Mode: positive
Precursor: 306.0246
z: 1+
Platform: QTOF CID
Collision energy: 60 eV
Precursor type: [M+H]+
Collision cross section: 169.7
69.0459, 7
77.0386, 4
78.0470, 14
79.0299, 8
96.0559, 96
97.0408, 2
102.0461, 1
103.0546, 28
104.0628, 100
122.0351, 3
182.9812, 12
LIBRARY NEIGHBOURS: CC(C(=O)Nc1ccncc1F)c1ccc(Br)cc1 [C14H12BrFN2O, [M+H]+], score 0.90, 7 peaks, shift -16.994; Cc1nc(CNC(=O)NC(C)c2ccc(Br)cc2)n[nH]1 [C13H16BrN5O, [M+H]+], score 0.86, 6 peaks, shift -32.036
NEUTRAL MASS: 305.0164
FORMULA: C13H12BrN3O
RDBE: 9
SMILES: CC(C(=O)Nc1cnccn1)c1ccc(Br)cc1
NAME: 2-(4-bromophenyl)-N-(pyrazin-2-yl)propanamide
